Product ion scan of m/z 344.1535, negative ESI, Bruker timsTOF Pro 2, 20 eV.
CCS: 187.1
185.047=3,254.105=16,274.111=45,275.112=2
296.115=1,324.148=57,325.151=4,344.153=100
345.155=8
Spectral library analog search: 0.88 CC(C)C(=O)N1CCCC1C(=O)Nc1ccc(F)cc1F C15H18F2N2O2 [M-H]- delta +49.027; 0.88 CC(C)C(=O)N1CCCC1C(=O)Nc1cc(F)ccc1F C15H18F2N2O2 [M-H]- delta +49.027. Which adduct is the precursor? [M-H]-. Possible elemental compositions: C17H20FN5O2 (+2.0 ppm), C13H28FNO6S (-3.9 ppm), C15H19F4N5 (+9.0 ppm); 50 CHNOPSFCl formulas within 10 ppm. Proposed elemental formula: C17H20FN5O2. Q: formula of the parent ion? C17H19FN5O2-. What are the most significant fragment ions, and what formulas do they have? 324.148 C17H18N5O2-; 274.111 C13H13FN5O-; 254.105 C13H12N5O-. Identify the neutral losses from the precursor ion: FH (hydrogen fluoride) to 324.148. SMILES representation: CCCC(=O)N1CCCC1C(=O)Nc1ccc(-c2nc[nH]n2)cc1F.
